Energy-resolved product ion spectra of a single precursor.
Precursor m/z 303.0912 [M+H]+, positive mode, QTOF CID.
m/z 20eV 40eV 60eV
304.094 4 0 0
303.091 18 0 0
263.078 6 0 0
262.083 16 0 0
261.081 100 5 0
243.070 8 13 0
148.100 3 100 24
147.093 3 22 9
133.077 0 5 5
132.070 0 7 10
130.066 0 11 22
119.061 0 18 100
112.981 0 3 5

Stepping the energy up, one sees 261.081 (C12H13N4OS+) lose its lead to 119.061 (C7H7N2+).
1. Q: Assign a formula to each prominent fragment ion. 261.081 C12H13N4OS+, 243.070 C12H11N4S+, 148.100 C9H12N2+, 147.093 C9H11N2+, 130.066 C9H8N+, 119.061 C7H7N2+
2. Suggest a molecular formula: C14H14N4O2S
3. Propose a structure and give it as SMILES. CC(=O)N1CCCN(C(=O)c2cnsn2)c2ccccc21
